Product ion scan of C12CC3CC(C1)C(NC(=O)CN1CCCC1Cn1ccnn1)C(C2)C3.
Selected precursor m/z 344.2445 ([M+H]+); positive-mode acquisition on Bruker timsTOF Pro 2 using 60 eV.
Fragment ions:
# 0-5%
112.076	124.100	84.081	141.103	108.081	105.070
# 5-30%
107.086	96.081	79.055	91.055	77.039	81.070
# 30-100%
135.117	93.070
CCS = 190.0
